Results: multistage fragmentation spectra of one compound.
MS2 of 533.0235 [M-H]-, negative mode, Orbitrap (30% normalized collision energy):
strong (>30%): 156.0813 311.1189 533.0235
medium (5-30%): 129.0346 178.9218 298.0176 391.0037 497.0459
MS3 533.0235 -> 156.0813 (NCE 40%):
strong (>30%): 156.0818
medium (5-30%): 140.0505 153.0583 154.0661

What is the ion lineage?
C25H17Cl3FN2O4- -(C14H7Cl3FNO4)-> C11H10N-
Formula: C25H18Cl3FN2O4
Name: Safusidenib
Smiles: Cc1cn(C(=O)c2c(-c3c(Cl)cc(Cl)cc3Cl)noc2C(C)(C)F)c2cccc(C=CC(=O)O)c12
